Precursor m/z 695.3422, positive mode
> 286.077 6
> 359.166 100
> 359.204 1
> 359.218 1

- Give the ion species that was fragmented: [2M+Na]+
- Which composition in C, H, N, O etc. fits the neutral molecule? C17H22F2N4O
- MS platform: Bruker timsTOF Pro 2
- Energy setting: 20/40/60 eV combined
- CCS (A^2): 257.4
